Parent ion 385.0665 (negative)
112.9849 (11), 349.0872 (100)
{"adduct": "[M+Cl]-", "neutral_mass": "350.0968", "candidate_formulas": "C10H18ClF3N4O4 (+0.7 ppm), C16H19ClN4OS (+0.8 ppm), C19H20F2S2 (-1.0 ppm), C9H18F3N4O5P (+1.2 ppm), C10H20F2N2O7S (+3.3 ppm); 54 CHNOPSFCl formulas within 5 ppm", "formula": "C16H19ClN4OS", "smiles": "CCCNC(=O)CSc1cc(NCc2ccc(Cl)cc2)ncn1", "instrument": "Orbitrap ID-X", "collision_energy": "NCE 20%"}
